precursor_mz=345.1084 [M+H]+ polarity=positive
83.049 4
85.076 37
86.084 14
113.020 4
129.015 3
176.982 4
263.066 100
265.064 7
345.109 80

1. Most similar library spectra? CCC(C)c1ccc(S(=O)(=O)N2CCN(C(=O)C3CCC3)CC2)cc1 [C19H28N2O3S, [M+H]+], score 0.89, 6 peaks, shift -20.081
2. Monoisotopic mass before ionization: 344.1006
3. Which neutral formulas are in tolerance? C15H18F2N2O3S (+1.5 ppm), C11H25N2O4PS2 (+5.2 ppm), C15H18F6S (-6.4 ppm); 94 CHNOPSFCl formulas within 10 ppm
4. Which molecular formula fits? C15H18F2N2O3S
5. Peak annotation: 263.066 C10H13F2N2O2S+, 86.084 C4H10N2+, 85.076 C4H9N2+
6. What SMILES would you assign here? C=CCCC(=O)N1CCN(S(=O)(=O)c2ccc(F)cc2F)CC1
7. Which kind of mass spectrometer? Bruker timsTOF Pro 2
8. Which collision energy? stepped 20/40/60 eV
9. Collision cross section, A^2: 171.0
